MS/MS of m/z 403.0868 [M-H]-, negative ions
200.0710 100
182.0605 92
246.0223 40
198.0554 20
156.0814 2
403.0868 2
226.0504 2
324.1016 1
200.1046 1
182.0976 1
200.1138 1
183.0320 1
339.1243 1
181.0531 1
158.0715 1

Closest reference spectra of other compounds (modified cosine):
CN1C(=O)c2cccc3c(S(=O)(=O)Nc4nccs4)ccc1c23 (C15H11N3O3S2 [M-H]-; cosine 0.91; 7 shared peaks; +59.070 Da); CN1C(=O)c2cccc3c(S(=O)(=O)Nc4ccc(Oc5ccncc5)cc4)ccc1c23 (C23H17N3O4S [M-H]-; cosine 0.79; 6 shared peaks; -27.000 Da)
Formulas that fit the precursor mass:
C21H16N4O3S (-0.6 ppm), C16H19F3N4OS2 (-2.9 ppm), C10H19ClF2N8O3S (-4.1 ppm); 106 CHNOPSFCl formulas within 5 ppm
So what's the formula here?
C21H16N4O3S
What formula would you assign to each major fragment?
246.0223 C12H8NO3S-
Sum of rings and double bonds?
16
Which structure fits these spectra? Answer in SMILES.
CN1C(=O)c2cccc3c(S(=O)(=O)Nc4cc(-c5ccccc5)[nH]n4)ccc1c23
MS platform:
Orbitrap ID-X
Collision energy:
NCE 45
